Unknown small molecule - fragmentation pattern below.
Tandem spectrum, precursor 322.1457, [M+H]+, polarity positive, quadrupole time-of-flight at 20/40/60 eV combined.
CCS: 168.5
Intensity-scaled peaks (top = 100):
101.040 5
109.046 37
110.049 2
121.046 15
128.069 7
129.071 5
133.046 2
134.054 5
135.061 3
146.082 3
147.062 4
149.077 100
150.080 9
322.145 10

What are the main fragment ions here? 149.077 C10H10F+, 147.062 C10H8F+, 134.054 C9H7F+, 121.046 C8H6F+, 109.046 C7H6F+. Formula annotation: C17H20FNO4. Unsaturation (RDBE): 8. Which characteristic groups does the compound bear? carboxylic acid; amide; benzene ring; morpholine; aryl fluoride. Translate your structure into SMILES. O=C(O)CC1CN(C(=O)C2(c3cccc(F)c3)CCC2)CCO1.
